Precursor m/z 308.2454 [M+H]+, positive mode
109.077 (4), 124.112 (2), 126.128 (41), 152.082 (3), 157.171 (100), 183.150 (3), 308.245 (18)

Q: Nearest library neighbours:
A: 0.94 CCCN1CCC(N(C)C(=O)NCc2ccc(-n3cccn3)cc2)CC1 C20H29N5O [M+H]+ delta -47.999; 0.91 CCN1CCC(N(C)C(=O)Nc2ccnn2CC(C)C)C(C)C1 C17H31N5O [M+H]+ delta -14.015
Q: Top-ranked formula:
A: C16H29N5O
Q: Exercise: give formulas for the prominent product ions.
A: 157.171 C9H21N2+; 126.128 C8H16N+; 109.077 C6H9N2+
Q: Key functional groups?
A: tertiary amine, urea, piperidine, pyrazole
Q: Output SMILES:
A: CCCN1CCC(N(C)C(=O)NCc2ccn(CC)n2)CC1
Q: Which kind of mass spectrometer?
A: Bruker timsTOF Pro 2
Q: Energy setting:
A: 20 eV
Q: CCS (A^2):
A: 178.9
